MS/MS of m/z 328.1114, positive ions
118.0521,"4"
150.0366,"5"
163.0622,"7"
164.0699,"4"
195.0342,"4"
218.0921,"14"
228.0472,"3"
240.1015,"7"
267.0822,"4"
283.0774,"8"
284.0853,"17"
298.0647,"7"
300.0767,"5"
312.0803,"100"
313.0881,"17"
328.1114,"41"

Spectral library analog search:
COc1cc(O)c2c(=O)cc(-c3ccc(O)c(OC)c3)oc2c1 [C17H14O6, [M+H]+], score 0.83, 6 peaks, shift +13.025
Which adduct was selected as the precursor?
[M+H]+
Predicted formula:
C17H17N3O2S
Which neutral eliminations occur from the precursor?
CH3 (a methyl radical) to 313.0881
Give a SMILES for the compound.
COc1ccc(-c2nnc(SC)n2-c2ccccc2)cc1OC
Instrument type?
Orbitrap ID-X
CE:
45% (normalized)
